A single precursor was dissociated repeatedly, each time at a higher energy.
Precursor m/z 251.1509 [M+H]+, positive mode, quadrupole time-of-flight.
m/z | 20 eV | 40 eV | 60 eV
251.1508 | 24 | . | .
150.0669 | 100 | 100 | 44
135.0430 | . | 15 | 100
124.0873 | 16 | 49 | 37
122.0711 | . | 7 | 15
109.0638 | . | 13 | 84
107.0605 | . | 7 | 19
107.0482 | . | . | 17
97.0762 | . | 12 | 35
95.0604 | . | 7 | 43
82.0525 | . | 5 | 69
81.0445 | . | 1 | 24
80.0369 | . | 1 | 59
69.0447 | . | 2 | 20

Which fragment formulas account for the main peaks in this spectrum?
150.0669 C7H8N3O+, 124.0873 C6H10N3+, 122.0711 C6H8N3+, 107.0605 C6H7N2+, 97.0762 C5H9N2+, 95.0604 C5H7N2+, 82.0525 C4H6N2+, 81.0445 C4H5N2+
Elemental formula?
C12H18N4O2
What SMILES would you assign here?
CCc1ncc(NC(=O)NC2(CO)CCC2)cn1
